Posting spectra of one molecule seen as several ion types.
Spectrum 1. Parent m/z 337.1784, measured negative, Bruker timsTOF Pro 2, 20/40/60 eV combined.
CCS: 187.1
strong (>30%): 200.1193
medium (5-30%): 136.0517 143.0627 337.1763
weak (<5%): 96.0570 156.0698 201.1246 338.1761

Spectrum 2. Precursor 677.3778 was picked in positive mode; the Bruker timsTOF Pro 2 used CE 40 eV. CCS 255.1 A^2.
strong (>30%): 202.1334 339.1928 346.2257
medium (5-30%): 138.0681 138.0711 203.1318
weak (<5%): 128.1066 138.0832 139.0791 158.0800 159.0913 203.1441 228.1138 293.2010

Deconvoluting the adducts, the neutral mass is 338.1857 from 337.1784 as [M-H]-; 338.1853 from 677.3778 as [2M+H]+.
{"formula": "C18H22N6O", "fragments": "from the [2M+H]+ precursor, 339.1928 C18H23N6O+, 202.1334 C12H16N3+, 138.0681 C6H8N3O+", "smiles": "Cc1n[nH]c(C)c1NC(=O)N1CCC(c2c[nH]c3ncccc23)CC1"}
